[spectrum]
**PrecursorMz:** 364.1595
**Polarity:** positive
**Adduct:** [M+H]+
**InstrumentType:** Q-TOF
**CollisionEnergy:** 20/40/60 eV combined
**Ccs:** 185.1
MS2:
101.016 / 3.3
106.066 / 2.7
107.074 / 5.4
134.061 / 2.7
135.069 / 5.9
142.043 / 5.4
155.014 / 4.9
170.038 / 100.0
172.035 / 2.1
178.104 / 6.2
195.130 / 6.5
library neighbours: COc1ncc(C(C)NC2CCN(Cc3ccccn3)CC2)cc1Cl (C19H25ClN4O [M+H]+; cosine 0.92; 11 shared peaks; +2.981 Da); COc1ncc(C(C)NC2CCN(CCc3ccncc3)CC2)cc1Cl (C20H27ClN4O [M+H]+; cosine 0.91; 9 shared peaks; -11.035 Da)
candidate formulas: C15H25NO9 (-1.9 ppm), C19H23ClFN3O (+2.4 ppm), C11H27ClFN5O3S (+4.1 ppm), C10H27Cl2N7O3 (-8.3 ppm), C10H24F3N7S2 (+9.8 ppm); 71 CHNOPSFCl formulas within 10 ppm
formula: C19H23ClFN3O
fragments: 195.130 C11H16FN2+, 178.104 C11H13FN+, 170.038 C8H9ClNO+, 155.014 C7H6ClNO+
smiles: COc1ncc(C(C)NC2CCN(c3cccc(F)c3)CC2)cc1Cl
name: N-[1-(5-chloro-6-methoxypyridin-3-yl)ethyl]-1-(3-fluorophenyl)piperidin-4-amine
